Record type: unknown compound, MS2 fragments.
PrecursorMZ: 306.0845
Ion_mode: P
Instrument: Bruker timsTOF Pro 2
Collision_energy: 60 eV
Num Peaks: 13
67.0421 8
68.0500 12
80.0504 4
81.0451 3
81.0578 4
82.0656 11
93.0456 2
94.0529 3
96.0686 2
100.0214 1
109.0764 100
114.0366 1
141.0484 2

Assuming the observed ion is [M+H]+, M is 306.0845 - 1.0073 = 305.0772 Da.
We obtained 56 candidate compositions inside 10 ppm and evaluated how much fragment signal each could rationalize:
C13H15N5S2 +1.1 ppm, 100%
C12H20ClN3S2 -4.9 ppm, 100%
C12H11F4N3O2 -5.0 ppm, 100%
C15H16ClN3S +6.2 ppm, 100%
Spectrum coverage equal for C13H15N5S2 and C12H20ClN3S2. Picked C13H15N5S2, +1.1 ppm, RDBE 9.
Which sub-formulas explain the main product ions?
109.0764 C6H9N2+, loss of C7H7N3S2
94.0529 C5H6N2+, loss of C8H10N3S2
81.0451 C4H5N2+, loss of C9H11N3S2
80.0504 C5H6N+, loss of C8H10N4S2
Proposed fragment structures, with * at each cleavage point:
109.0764 *CCc1cncn1C
94.0529 *Cc1cncn1C
81.0451 *c1cncn1C
Identification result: 4-methyl-3-{[2-(1-methyl-1H-imidazol-5-yl)ethyl]sulfanyl}-5-(thiophen-2-yl)-4H-1,2,4-triazole (C13H15N5S2) with SMILES c1ccsc1-c1nnc(SCCc2cncn2C)n1C.
